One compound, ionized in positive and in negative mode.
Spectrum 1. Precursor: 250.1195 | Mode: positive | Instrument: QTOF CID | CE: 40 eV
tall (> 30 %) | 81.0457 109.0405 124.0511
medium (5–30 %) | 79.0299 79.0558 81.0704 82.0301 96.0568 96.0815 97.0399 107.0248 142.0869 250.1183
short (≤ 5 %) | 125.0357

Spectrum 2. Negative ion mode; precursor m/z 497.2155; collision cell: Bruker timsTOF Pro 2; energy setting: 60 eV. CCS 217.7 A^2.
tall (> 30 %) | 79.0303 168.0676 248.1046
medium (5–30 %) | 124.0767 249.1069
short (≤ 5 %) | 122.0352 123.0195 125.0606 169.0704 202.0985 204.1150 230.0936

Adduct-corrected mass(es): 249.1122 from 250.1195 as [M+H]+; 249.1114 from 497.2155 as [2M-H]-.
Question: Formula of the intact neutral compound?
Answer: C12H15N3O3
Question: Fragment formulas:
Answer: from the [2M-H]- precursor, 248.1046 C12H14N3O3-; 204.1150 C11H14N3O-; 168.0676 C8H10NO3-; 124.0767 C7H10NO-; 79.0303 C4H3N2-
Question: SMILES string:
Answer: O=C(NC1CCC(C(=O)O)CC1)c1ccnnc1
